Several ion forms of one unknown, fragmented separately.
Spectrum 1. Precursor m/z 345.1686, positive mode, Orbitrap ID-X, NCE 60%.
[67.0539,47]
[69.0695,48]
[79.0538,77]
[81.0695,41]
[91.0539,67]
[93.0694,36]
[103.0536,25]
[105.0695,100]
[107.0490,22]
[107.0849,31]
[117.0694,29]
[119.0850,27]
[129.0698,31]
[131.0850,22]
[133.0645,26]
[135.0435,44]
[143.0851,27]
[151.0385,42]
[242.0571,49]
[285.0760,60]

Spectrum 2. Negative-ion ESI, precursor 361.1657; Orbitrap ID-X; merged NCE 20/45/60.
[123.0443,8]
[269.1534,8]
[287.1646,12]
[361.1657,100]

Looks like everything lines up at 362.1719 from 345.1686 as [M+H-H2O]+; 362.1730 from 361.1657 as [M-H]- neutral.
- Molecular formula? C20H26O6
- Label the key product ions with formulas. from the [M-H]- precursor, 287.1646 C18H23O3-, 269.1534 C18H21O2-, 123.0443 C7H7O2-
- Predicted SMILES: C=C1C(=O)C23C(=O)OC4CCC(C)(C)C5C(O)OCC45C2CCC1C3O
- Molecule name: Enmein, 13-deoxy-19-hydroxy-, (19R)-
